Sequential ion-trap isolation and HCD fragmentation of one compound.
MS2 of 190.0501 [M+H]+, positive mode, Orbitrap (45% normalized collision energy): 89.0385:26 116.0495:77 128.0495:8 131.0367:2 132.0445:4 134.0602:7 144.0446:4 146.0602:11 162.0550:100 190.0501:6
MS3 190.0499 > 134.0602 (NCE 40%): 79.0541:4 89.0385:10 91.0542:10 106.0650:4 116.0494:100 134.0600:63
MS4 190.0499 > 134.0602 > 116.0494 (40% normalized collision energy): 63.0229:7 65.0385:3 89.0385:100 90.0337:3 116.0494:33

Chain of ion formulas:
C10H8NO3+ -(C2O2)-> C8H8NO+ -(H2O)-> C8H6N+
1. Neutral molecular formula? C10H7NO3
2. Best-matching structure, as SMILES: O=C(O)c1ncc2ccccc2c1O
